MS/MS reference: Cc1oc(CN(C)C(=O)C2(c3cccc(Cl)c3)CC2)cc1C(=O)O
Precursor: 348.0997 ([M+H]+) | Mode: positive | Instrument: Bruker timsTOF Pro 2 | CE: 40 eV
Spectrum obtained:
major [over 30%]:
139.040 151.032 121.029
moderate [5 to 30%]:
116.063 115.055
minor [up to 5%]:
179.027 79.019 182.074
Ion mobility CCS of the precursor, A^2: 181.8
